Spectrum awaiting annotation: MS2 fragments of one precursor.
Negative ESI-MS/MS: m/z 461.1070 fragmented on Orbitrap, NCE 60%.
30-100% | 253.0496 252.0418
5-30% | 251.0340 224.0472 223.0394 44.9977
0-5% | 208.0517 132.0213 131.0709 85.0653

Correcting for [M+HCOO]-, the parent compound comes out at 461.1070 - 44.9982 = 416.1088 Da.
Even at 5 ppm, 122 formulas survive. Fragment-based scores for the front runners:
C18H20N6O2S2 -0.3 ppm, 100%
C25H20O4S +1.4 ppm, 100%
C18H12N10O3 -1.4 ppm, 100%
C21H20O9 -4.7 ppm, 100%
Coverage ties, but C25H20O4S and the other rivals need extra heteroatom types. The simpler C21H20O9 is right (-4.7 ppm; RDBE 12).
Interpretation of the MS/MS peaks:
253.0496 C15H9O4-, loss of C7H12O7
252.0418 C15H8O4-, loss of C7H13O7
251.0340 C15H7O4-, loss of C7H14O7
223.0394 C14H7O3-, loss of C8H14O8
44.9977 CHO2-, loss of C21H20O9
Annotated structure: Daidzin (C21H20O9), O=c1c(-c2ccc(O)cc2)coc2cc(OC3OC(CO)C(O)C(O)C3O)ccc12
Natural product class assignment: Shikimates and Phenylpropanoids > Isoflavonoids > Isoflavones
